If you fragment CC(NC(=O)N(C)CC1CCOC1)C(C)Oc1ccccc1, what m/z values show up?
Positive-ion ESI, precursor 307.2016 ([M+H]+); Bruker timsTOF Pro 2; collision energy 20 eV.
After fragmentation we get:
83.0494 12
116.1074 100
142.0866 4
213.1601 18
307.2020 61
CCS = 173.1
